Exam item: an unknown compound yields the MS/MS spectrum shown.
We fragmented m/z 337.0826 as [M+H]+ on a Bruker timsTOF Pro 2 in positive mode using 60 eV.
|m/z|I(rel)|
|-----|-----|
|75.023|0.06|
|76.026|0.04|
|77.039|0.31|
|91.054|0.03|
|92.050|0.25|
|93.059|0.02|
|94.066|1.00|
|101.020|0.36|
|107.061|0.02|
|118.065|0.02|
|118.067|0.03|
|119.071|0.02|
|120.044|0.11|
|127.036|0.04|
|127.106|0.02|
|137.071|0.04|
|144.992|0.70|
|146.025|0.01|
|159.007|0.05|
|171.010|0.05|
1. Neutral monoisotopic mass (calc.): 336.0744
2. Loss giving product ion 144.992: C10H12N2O2
3. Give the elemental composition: C16H14F2N2O2S
4. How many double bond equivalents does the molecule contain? 10
5. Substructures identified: amide; thioether; benzene ring; aryl fluoride
6. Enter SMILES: NC(=O)c1cccc(NC(=O)CCSc2ccc(F)c(F)c2)c1
7. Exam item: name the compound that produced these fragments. 3-{3-[(3,4-difluorophenyl)sulfanyl]propanamido}benzamide
